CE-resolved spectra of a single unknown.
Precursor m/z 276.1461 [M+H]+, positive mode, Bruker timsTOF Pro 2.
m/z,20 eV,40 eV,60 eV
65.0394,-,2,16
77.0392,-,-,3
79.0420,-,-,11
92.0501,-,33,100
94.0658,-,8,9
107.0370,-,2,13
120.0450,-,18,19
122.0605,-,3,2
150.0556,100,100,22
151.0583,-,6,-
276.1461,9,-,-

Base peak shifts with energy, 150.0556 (C8H8NO2+) first, then 92.0501 (C6H6N+) at the top of the ramp.
{"fragments": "150.0556 C8H8NO2+, 120.0450 C7H6NO+, 107.0370 C4H3N4+, 92.0501 C6H6N+, 79.0420 C5H5N+", "formula": "C13H17N5O2", "smiles": "CCc1nc(CNC(=O)c2ccc(C)nc2OC)n[nH]1"}
